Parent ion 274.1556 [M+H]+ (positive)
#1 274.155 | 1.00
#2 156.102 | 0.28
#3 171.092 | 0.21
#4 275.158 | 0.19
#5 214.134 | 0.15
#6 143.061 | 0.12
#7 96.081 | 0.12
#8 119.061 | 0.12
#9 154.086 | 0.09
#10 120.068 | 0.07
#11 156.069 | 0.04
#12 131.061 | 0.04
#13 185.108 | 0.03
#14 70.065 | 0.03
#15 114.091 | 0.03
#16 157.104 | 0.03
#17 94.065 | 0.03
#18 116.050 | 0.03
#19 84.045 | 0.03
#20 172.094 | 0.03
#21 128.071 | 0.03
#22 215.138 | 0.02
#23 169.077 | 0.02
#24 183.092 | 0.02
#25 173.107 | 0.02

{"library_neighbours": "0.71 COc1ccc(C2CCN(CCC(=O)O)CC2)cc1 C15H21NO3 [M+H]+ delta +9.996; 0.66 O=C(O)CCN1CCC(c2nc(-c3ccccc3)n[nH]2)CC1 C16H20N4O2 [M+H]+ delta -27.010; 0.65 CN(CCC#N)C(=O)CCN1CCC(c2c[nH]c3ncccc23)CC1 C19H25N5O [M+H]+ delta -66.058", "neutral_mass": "273.1477", "formula": "C15H19N3O2", "fragments": "214.134 C13H16N3+, 171.092 C11H11N2+, 156.102 C8H14NO2+", "smiles": "O=C(O)CCN1CCC(c2c[nH]c3ncccc23)CC1", "instrument": "Bruker timsTOF Pro 2", "collision_energy": "20/40/60 eV combined", "ccs": "168.1"}
